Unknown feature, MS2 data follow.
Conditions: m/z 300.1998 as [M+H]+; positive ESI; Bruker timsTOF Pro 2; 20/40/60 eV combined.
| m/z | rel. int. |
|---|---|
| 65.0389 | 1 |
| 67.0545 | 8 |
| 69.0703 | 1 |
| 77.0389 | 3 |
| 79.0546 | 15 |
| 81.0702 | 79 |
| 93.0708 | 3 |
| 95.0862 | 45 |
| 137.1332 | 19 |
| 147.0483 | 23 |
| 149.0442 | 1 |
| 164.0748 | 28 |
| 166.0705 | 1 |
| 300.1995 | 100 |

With [M+H]+ as the ion type, we get M = 300.1998 - 1.0073 = 299.1925.
8 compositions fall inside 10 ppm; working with C16H29NO2S (+2.1 ppm; RDBE 3).
MS2 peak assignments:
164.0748 C6H14NO2S+, loss of C10H16
147.0483 C6H11O2S+, loss of C10H19N
137.1332 C10H17+, loss of C6H13NO2S
95.0862 C7H11+, loss of C9H19NO2S
81.0702 C6H9+, loss of C10H21NO2S
79.0546 C6H7+, loss of C10H23NO2S
67.0545 C5H7+, loss of C11H23NO2S
Cleaved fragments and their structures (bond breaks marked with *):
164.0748 *NCC1CCS(=O)(=O)CC1
147.0483 *CC1CCS(=O)(=O)CC1
137.1332 *C1CCCC12CCCCC2
95.0862 *CC1(*)CCCCC1
Record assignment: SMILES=O=S1(=O)CCC(CNC2CCCC23CCCCC3)CC1; formula=C16H29NO2S
